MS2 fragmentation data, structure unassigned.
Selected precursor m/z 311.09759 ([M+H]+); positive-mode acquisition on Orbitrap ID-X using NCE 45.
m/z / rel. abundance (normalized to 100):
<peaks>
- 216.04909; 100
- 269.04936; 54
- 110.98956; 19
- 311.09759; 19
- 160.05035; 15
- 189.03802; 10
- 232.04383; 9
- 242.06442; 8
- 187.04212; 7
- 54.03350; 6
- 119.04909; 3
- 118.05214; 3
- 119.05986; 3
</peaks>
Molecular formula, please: C11H9F3N8. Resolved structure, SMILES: FC(F)(F)c1nnc2ccc(N3CC(n4nccn4)C3)nn12.
